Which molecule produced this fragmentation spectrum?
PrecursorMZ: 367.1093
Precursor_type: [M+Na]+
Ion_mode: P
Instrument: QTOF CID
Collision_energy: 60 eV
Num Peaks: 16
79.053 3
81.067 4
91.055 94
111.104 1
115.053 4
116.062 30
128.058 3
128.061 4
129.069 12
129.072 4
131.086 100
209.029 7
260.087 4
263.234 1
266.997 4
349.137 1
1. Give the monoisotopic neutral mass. 344.1195
2. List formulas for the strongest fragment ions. 131.086 C10H11+, 129.069 C10H9+, 116.062 C9H8+, 115.053 C9H7+, 91.055 C7H7+
3. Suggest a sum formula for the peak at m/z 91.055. C7H7+
4. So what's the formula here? C18H20N2O3S
5. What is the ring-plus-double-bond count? 10
6. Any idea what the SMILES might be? S(C)(=O)(=O)Nc1ccccc1C(=O)NC1CCCc2ccccc21
